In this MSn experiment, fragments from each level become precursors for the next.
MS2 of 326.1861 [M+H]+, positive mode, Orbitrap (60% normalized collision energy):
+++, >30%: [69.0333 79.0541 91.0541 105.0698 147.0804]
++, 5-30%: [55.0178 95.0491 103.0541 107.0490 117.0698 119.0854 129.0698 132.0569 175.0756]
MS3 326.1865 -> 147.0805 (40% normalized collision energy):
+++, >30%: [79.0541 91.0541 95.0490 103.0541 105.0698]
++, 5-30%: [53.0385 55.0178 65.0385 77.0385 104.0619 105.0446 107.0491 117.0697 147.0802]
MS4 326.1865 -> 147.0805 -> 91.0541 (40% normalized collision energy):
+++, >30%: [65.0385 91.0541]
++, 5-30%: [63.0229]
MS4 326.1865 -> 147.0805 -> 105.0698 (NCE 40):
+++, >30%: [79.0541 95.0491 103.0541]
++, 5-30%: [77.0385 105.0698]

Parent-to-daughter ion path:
C19H24N3O2+ -(C9H13N3O)-> C10H11O+ -(C3H4O)-> C7H7+
C19H24N3O2+ -(C9H13N3O)-> C10H11O+ -(C2H2O)-> C8H9+
1. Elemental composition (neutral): C19H23N3O2
2. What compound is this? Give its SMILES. O=C(c1cc(C2CC2)oc1C1CC1)N1CCCC(c2ccn[nH]2)C1
